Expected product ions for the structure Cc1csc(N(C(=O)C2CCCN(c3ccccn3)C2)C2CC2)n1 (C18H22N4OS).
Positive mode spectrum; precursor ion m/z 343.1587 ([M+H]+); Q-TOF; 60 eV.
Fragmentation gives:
MEDIUM: m/z 96.045,119.061,121.077,171.092
TALL: m/z 78.035,107.061,133.076,161.108
